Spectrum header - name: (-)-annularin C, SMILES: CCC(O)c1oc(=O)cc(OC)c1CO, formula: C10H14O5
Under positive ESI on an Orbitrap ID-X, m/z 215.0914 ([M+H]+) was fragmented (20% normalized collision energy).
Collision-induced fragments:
LESS ABUNDANT	57.0334	141.0546	179.0704
ABUNDANT	215.0914
